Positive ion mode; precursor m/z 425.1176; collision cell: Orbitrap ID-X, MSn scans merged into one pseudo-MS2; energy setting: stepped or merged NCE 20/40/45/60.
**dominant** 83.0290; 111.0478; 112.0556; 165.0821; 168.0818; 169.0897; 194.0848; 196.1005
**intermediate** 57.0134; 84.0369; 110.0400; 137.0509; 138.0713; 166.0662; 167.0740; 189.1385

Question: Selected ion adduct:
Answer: [M+H]+
Question: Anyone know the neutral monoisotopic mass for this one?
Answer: 424.1104
Question: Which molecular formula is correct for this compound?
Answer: C19H21FN2O6S
Question: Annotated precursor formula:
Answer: C19H22FN2O6S+
Question: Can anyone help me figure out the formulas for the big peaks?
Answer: 168.0818 C9H11FNO+, 166.0662 C9H9FNO+, 165.0821 C9H10FN2+, 138.0713 C8H9FN+, 137.0509 C7H6FN2+, 112.0556 C6H7FN+, 110.0400 C6H5FN+
Question: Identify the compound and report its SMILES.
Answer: CCOc1ccc(S(=O)(=O)Nc2cc(F)cc(N3CCOCC3)c2)cc1C(=O)O
